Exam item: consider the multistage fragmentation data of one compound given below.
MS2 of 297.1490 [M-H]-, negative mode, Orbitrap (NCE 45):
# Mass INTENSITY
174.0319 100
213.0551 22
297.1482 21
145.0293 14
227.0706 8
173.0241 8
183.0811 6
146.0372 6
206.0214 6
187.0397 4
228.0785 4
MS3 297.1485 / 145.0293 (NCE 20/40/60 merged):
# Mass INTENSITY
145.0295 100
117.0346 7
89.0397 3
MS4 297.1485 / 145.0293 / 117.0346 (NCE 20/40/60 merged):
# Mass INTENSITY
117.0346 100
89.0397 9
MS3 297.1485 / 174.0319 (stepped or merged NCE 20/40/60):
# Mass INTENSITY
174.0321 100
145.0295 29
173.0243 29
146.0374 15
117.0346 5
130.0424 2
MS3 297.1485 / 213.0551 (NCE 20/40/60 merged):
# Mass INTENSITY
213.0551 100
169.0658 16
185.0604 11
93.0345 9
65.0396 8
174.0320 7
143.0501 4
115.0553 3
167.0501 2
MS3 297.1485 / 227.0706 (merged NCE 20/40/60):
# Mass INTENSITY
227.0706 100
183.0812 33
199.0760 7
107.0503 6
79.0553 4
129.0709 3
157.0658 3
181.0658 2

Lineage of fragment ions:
C19H21O3-, minus C10H16O gives C9H5O2-, minus CO gives C8H5O-
C19H21O3-, minus C9H15 gives C10H6O3-
C19H21O3-, minus C6H12 gives C13H9O3-
C19H21O3-, minus C5H10 gives C14H11O3-
Q: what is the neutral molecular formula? C19H22O3. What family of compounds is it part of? Terpene lactones. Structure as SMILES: C(C)(C)=CCCC(C)=CCc1c(O)ccc2ccc(=O)oc12. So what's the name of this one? 8-geranylumbelliferone. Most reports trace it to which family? Rutaceae.
